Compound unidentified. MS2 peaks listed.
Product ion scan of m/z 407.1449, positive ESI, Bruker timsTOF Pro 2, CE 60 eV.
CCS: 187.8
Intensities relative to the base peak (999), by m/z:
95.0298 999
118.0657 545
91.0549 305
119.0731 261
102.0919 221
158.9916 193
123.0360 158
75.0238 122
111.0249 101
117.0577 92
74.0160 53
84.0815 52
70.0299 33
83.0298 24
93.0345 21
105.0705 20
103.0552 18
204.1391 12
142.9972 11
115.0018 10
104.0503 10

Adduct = [M+H]+
Formula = C20H23FN2O4S
Smiles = CC1CN(C(=O)C(Cc2ccccc2)NS(=O)(=O)c2ccccc2F)CCO1
